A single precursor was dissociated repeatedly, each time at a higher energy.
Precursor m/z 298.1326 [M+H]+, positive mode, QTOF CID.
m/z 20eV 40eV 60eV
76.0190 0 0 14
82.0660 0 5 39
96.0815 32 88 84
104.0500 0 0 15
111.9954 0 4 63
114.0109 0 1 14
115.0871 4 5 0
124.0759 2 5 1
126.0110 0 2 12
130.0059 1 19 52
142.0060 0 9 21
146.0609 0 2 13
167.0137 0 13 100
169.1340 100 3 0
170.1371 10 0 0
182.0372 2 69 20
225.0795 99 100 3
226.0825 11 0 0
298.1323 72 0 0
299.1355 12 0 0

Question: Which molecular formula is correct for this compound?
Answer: C14H20ClN3O2
Question: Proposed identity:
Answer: 2-{4-[(5-chloropyridin-3-yl)oxy]piperidin-1-yl}-N,N-dimethylacetamide
Question: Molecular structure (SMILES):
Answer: c1ncc(OC2CCN(CC(=O)N(C)C)CC2)cc1Cl
